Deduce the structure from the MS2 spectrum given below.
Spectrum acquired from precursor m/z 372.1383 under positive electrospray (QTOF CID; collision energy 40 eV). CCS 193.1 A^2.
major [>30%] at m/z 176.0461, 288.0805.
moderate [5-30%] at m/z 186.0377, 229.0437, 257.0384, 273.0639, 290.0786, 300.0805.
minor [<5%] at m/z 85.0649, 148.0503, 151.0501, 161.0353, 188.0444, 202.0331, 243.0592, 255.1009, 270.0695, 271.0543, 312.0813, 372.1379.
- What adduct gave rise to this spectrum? [M+H]+
- What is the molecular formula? C19H21N3O3S
- Functional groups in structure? amide; pyridine; thiophene
- Which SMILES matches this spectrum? Cc1cc(-c2cc(C(=O)NCC3CCCO3)c3c(C)noc3n2)c(C)s1
